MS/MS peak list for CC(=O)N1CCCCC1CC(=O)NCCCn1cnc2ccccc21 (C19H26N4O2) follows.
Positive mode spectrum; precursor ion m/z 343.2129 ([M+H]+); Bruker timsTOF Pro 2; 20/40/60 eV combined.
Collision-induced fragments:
#Mass | int | assignment
81.0700 | 0.064 | C6H9+
84.0810 | 1.000 | C5H10N+
100.0760 | 0.104 | C5H10NO+
108.0808 | 0.027 | C7H10N+
109.0651 | 0.041 | C7H9O+
125.1078 | 0.065 | C7H13N2+
126.0919 | 0.434 | C7H12NO+
142.0867 | 0.032 | C7H12NO2+
166.1236 | 0.023 | C10H16NO+
168.1030 | 0.127 | C9H14NO2+
225.1605 | 0.522 | C12H21N2O2+
301.2017 | 0.032 | C17H25N4O+
343.2136 | 0.891 | C19H27N4O2+
CCS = 176.7
